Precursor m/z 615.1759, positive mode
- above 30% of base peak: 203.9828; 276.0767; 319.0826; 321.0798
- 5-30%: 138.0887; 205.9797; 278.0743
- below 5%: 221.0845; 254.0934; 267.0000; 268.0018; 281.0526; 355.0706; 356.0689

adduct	[2M+Na]+
formula	C14H17ClN2O3
smiles	COCCN1C(=O)NC2CC1(C)Oc1c(Cl)cccc12
instrument	Bruker timsTOF Pro 2
collision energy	40 eV
ccs	229.3
